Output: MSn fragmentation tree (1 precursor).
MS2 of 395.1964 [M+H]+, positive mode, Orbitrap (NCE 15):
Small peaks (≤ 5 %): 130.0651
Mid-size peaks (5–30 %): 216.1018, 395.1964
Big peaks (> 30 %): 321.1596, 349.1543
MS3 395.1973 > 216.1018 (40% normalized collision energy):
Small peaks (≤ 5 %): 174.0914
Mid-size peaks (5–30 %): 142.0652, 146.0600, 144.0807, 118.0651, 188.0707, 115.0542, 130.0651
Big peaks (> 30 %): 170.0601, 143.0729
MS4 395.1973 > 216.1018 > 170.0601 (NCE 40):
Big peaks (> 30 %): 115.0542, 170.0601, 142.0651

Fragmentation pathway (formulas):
C23H27N2O4+ -(C10H13NO2)-> C13H14NO2+ -(C2H6O)-> C11H8NO+
Q: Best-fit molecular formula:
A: C23H26N2O4
Q: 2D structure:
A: CCOC(=O)C(Cc1c[nH]c2ccccc12)NC(=O)COc1ccc(CC)cc1
